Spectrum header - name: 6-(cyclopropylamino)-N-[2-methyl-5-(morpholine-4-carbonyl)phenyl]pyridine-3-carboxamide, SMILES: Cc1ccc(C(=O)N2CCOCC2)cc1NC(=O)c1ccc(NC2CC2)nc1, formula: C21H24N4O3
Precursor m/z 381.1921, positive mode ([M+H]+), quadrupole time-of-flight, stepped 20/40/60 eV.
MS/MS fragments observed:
BIG PEAKS, >30%: 381.193 [C21H25N4O3+]	294.125 [C17H16N3O2+]	161.072 [C9H9N2O+]
MID-SIZE PEAKS, 5-30%: 133.077 [C8H9N2+]
